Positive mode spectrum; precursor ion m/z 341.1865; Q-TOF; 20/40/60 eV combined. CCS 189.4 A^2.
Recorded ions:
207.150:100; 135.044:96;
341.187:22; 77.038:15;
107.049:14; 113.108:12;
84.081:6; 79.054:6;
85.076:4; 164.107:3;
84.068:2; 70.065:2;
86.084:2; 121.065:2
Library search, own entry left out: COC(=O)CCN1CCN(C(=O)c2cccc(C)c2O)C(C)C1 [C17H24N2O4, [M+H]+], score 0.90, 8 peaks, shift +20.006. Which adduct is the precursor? [M+H]+. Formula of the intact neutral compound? C20H24N2O3. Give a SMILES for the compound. c1cccc(OCCN2CCN(C(=O)c3ccc(C)cc3O)CC2)c1.
